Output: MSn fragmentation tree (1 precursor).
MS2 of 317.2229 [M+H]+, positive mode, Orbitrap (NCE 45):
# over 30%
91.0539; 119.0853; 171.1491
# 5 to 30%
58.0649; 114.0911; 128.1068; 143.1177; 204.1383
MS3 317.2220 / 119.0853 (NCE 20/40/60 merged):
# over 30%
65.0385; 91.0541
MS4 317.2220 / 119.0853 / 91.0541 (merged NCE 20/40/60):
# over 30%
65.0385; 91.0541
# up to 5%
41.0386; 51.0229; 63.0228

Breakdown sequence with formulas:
C19H29N2O2+, minus C10H18N2O2 gives C9H11+, minus C2H4 gives C7H7+
1. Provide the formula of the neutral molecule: C19H28N2O2
2. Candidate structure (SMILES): c1cccc(C(CC)C(=O)N2CCCN(C3CCOC3)CC2)c1
